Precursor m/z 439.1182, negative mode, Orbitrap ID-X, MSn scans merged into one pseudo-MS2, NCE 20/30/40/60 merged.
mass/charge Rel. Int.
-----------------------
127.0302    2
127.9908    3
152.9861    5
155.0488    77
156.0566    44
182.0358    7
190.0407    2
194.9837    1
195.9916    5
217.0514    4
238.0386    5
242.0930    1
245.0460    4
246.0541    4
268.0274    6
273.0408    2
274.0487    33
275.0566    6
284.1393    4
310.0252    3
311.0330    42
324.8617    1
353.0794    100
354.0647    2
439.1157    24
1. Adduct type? [M-H]-
2. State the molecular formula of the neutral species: C22H21ClN4O4
3. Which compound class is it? Organoheterocyclic compounds > Indoles and derivatives > N-alkylindoles
4. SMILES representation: CC(C)Oc1ncc(-c2nc(-c3cccc4c3ccn4CCCC(=O)O)no2)cc1Cl
